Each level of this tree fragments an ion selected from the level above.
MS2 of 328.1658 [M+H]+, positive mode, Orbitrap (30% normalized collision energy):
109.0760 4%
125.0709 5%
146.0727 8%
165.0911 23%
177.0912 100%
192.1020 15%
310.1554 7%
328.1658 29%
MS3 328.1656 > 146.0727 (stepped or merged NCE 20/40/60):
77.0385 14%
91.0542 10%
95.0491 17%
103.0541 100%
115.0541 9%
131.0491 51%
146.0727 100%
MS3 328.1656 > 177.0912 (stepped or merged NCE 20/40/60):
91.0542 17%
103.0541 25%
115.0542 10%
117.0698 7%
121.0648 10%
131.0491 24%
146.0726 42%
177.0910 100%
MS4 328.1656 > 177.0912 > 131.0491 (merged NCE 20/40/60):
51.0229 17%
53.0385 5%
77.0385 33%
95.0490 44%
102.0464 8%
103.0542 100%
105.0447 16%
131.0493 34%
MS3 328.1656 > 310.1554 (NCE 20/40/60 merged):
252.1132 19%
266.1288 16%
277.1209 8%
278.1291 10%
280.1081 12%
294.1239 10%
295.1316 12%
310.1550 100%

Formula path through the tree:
C18H22N3O3+ -(C8H12N3O2)-> C10H10O+
C18H22N3O3+ -(C7H9N3O)-> C11H13O2+ -(C2H6O)-> C9H7O+
C18H22N3O3+ -(H2O)-> C18H20N3O2+
Question: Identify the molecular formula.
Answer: C18H21N3O3
Question: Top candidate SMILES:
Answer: Cc1cc(C)nc(C(=O)N2CCc3cc(OC)c(OC)cc3C2)n1
